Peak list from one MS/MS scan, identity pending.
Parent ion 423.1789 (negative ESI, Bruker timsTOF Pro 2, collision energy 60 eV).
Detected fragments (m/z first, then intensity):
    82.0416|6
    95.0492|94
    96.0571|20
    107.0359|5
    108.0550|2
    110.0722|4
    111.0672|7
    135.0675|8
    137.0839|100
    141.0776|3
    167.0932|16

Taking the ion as [M+HCOO]-, the neutral mass is 423.1789 - 44.9982 = 378.1807 Da.
Formula: C20H22N6O2, +0.7 ppm, RDBE 13 (one of 82 candidates at 10 ppm).
Annotated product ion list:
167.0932 C7H11N4O-, loss of C14H12N2O3
137.0839 C6H9N4-, loss of C15H14N2O4
135.0675 C6H7N4-, loss of C15H16N2O4
111.0672 C4H7N4-, loss of C17H16N2O4
96.0571 C4H6N3-, loss of C17H17N3O4
Match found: C20H22N6O2 / O=C(NCc1ccc(-c2ccncc2)cc1)NCc1nnc2n1CCOCC2
